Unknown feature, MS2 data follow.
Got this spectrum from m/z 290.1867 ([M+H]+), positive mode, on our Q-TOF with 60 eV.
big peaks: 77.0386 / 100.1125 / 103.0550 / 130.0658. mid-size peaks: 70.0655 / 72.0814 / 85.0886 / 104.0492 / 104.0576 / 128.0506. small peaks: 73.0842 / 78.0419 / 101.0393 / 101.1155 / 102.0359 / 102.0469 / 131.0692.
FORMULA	C16H23N3O2
SMILES	O=C(NC(C)c1cccc(C#N)c1)N(CC)CC(C)(C)O
NAME	1-[1-(3-cyanophenyl)ethyl]-3-ethyl-3-(2-hydroxy-2-methylpropyl)urea
